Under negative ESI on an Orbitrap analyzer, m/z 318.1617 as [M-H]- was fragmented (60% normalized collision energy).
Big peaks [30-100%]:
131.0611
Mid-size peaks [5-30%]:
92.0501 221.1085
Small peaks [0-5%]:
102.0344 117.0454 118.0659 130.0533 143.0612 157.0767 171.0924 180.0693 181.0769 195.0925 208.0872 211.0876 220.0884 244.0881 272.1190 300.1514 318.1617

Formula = C20H21N3O
Smiles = N1C2=C(C(=O)CC(C)(C)C2)C(c2ccccn2)Nc2ccccc21
